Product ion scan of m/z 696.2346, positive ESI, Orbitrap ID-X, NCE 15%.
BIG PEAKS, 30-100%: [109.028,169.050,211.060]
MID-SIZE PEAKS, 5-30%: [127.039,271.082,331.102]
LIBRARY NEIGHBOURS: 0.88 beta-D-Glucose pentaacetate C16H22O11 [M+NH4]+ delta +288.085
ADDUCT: [M+NH4]+
FORMULA: C28H38O19
FRAGMENTS: 331.102 C14H19O9+; 271.082 C12H15O7+; 211.060 C10H11O5+; 169.050 C8H9O4+; 127.039 C6H7O3+; 109.028 C6H5O2+
CLASS: Organic oxygen compounds > Organooxygen compounds > Carbohydrates and carbohydrate conjugates
GROUPS: ester
SMILES: CC(=O)OC1C(COC(C)=O)OC(COC(C)=O)(OC2OC(COC(C)=O)C(OC(C)=O)C(OC(C)=O)C2OC(C)=O)C1OC(C)=O
NAME: Sucrose octaacetate
REPORTED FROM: Planchonella vitiensis
